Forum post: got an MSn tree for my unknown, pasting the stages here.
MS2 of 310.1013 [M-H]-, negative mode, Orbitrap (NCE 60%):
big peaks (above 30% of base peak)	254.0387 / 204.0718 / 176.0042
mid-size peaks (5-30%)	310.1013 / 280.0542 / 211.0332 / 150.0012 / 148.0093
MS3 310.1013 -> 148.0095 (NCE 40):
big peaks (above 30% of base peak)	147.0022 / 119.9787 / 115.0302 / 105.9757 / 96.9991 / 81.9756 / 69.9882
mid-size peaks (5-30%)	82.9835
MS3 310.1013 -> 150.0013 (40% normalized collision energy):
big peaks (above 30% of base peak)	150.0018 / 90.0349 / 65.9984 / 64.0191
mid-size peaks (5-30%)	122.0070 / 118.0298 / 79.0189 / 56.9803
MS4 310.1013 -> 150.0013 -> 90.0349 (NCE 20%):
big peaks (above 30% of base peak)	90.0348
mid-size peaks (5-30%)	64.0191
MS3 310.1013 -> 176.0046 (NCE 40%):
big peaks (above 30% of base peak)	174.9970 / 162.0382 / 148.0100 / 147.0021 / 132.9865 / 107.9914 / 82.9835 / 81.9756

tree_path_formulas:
C17H16N3OS- -(C10H12NO)-> C7H4N2S-
C17H16N3OS- -(C9H12N)-> C8H4N2OS-
Question: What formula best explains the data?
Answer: C17H17N3OS
Question: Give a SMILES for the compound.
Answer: C(#N)c1c(NC(=O)c2ccncc2)sc2c1CCC(CC)C2
